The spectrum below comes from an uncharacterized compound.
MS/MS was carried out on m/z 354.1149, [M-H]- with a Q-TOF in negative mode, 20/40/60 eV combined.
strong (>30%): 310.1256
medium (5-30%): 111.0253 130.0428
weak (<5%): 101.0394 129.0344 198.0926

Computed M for [M-H]-: 354.1149 + 1.0073 = 355.1222
Of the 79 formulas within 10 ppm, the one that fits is C20H18FNO4 (+0.5 ppm, RDBE 12).
Interpreting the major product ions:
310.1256 C19H17FNO2-, loss of carbon dioxide (CO2)
130.0428 C9H6O-, loss of C11H11FNO3
111.0253 C6H4FO-, loss of C14H13NO3
Possible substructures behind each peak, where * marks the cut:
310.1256 *c1cc2cc(CN3CCC(Oc4cccc(F)c4)C3)ccc2o1
130.0428 *Cc1ccc2oc(*)cc2c1
111.0253 *Oc1cccc(F)c1
With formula C20H18FNO4, the structure that explains the spectrum is O=C(O)c1cc2cc(CN3CCC(Oc4cccc(F)c4)C3)ccc2o1.
